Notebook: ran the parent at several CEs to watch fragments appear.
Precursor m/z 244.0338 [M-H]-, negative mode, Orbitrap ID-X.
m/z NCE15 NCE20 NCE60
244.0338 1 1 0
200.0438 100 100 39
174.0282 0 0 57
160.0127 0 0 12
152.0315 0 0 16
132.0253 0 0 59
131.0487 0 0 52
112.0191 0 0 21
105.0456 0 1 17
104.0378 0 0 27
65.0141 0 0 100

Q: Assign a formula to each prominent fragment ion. 200.0438 C8H5F3N3-, 131.0487 C7H5N3-
Chemical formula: C9H6F3N3O2
Write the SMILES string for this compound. Cc1cc(C(=O)O)n2nc(C(F)(F)F)cc2n1
